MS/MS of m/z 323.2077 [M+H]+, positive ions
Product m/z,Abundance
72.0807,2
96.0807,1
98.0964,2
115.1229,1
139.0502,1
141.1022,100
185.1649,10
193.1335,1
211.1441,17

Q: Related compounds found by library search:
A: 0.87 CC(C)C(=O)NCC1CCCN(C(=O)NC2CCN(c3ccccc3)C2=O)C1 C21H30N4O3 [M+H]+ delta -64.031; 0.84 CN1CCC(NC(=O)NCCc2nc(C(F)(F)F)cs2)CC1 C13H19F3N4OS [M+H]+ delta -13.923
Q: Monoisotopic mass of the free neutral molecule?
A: 322.2005
Q: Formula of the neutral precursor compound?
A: C16H26N4O3
Q: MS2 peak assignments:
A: 211.1441 C11H19N2O2+, 185.1649 C10H21N2O+, 141.1022 C7H13N2O+
Q: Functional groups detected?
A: amide; urea; piperidine
Q: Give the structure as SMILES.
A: Cc1noc(C)c1NC(=O)N1CCCC(CNC(=O)C(C)C)C1
Q: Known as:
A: N-(3,5-dimethyl-1,2-oxazol-4-yl)-3-[(2-methylpropanamido)methyl]piperidine-1-carboxamide
Q: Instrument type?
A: Orbitrap ID-X
Q: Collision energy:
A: NCE 30%
